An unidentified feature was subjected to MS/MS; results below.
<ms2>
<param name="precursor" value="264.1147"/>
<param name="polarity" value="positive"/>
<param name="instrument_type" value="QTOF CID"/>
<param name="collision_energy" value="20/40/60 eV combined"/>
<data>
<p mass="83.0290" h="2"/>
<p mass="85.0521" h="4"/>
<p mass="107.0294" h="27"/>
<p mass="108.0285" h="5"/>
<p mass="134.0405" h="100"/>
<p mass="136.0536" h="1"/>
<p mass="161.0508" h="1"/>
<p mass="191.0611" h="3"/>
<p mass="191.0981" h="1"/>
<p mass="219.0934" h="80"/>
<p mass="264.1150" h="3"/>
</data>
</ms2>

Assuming [M+H]+, subtracting the adduct gives 264.1147 - 1.0073 = 263.1074 Da for the neutral.
Even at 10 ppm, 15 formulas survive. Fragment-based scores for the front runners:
C14H18NO2P -0.3 ppm, 37%
C5H16ClF2N7O +0.5 ppm, 36%
C13H14FN3O2 +1.6 ppm, 94%
C8H14F5N3O +6.5 ppm, 4%
C8H17N5O3S +8.4 ppm, 5%
m/z 134.0405 fits C8H5FN+ from C13H14FN3O2 but has no sub-formula in C14H18NO2P.
Best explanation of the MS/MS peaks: C13H14FN3O2 (+1.6 ppm, RDBE 8).
Interpreting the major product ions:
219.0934 C12H12FN2O+, loss of formamide (or NH3 + CO) (CH3NO)
134.0405 C8H5FN+, loss of C5H10N2O2
107.0294 C7H4F+, loss of C6H11N3O2
85.0521 C4H7NO+, loss of C9H8FN2O
These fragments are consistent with 4-[(2-cyano-4-fluorophenyl)methyl]morpholine-3-carboxamide, C13H14FN3O2 (N#Cc1cc(F)ccc1CN1CCOCC1C(N)=O).
